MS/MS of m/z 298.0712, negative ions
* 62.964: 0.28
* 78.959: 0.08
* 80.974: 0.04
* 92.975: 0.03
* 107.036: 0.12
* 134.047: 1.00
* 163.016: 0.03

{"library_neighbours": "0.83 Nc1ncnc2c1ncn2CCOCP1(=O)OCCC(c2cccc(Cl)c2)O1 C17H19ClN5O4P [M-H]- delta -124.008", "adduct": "[M-H]-", "formula": "C10H14N5O4P", "fragments": "163.016 C5H8O4P-; 134.047 C5H4N5-; 80.974 H2O3P-; 78.959 O3P-; 62.964 O2P-", "class": "Imidazopyrimidines / Purines and purine derivatives", "smiles": "Nc1ncc2ncn(CC3(OCP(=O)(O)O)CC3)c2n1", "name": "Besifovir", "instrument": "Orbitrap ID-X", "collision_energy": "NCE 60"}
